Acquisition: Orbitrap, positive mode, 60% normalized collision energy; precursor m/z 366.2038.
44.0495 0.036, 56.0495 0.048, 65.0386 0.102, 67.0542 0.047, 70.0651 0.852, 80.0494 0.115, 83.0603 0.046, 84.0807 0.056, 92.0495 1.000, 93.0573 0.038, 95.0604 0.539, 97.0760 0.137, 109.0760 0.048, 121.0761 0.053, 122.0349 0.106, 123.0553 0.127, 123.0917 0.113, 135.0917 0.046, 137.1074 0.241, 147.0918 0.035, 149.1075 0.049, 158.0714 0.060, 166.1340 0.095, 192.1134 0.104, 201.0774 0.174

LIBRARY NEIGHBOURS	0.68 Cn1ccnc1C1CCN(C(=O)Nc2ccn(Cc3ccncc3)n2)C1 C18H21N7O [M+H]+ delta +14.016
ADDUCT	[M+H]+
FORMULA	C19H23N7O
SMILES	Cn1nccc1C1CCCN(C(=O)Nc2ccn(Cc3ccncc3)n2)C1
